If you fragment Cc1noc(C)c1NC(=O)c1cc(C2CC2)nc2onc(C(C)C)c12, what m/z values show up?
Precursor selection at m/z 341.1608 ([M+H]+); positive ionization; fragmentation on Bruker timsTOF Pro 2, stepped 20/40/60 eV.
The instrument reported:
high: 89.0389	104.0498	116.0498	131.0607 [C8H7N2+]	187.0518 [C10H7N2O2+]	204.0773 [C10H10N3O2+]	230.0927 [C12H12N3O2+]	257.1032 [C13H13N4O2+]	258.0903	282.0881 [C15H12N3O3+]	299.1138 [C15H15N4O3+]
mid: 77.0389	159.0557 [C9H7N2O+]	186.0702	189.0659 [C10H9N2O2+]	203.0832 [C11H11N2O2+]	240.0769	254.0923	272.1034
